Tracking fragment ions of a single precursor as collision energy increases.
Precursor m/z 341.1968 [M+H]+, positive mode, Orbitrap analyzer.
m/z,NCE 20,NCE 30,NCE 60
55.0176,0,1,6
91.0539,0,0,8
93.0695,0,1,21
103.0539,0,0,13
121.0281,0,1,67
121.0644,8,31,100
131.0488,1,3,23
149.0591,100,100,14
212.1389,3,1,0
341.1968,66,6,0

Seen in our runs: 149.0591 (C9H9O2+) tops the low-energy scan, 121.0644 (C8H9O+) tops the high-energy scan.
Molecular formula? C19H24N4O2. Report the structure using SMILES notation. CCOc1ccccc1C(=O)N1CCC(c2nc(C3CC3)n[nH]2)CC1. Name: 4-(5-CYCLOPROPYL-4H-1,2,4-TRIAZOL-3-YL)-1-(2-ETHOXYBENZOYL)PIPERIDINE.
